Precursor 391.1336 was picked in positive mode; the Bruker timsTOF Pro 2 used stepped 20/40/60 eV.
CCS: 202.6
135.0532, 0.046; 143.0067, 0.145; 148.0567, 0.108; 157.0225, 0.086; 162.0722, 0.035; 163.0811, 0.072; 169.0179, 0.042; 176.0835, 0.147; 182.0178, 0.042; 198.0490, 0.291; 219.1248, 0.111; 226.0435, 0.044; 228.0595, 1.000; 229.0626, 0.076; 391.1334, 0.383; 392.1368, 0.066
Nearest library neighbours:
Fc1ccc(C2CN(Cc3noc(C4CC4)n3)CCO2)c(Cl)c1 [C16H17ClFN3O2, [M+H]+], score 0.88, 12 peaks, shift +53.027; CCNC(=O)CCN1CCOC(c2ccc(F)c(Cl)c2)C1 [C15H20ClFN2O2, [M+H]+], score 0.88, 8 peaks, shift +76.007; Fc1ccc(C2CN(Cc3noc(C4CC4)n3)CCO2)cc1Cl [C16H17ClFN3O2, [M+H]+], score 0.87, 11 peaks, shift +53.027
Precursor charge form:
[M+H]+
Which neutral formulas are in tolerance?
C15H29F2O3PS2 (-0.1 ppm), C19H20ClFN4O2 (+1.1 ppm), C14H25F3N2O3S2 (+1.2 ppm), C19H19F5O3 (+2.3 ppm), C19H19FN2O6 (+9.3 ppm); 151 CHNOPSFCl formulas within 10 ppm
What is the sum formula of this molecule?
C19H20ClFN4O2
For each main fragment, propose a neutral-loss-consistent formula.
228.0595 C11H12ClFNO+; 198.0490 C10H10ClFN+; 143.0067 C7H5ClF+
Moieties:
tertiary amine, benzene ring, morpholine, pyrazole, aryl fluoride, aryl chloride
What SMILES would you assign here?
c1nn(C)c(C)c1-c1cc(CN2CCOC(c3ccc(F)c(Cl)c3)C2)on1
